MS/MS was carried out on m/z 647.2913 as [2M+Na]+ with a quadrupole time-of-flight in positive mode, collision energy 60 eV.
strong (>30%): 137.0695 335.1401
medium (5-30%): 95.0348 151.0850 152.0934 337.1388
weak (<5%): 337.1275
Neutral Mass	312.1508
Formula	C15H24N2O3S
Fragments	335.1401 C15H24N2NaO3S+; 151.0850 C6H12N2NaO+; 137.0695 C5H10N2NaO+
Rdbe	5
Smiles	CCNC(=O)CN(CC)S(=O)(=O)c1c(C)cc(C)cc1C
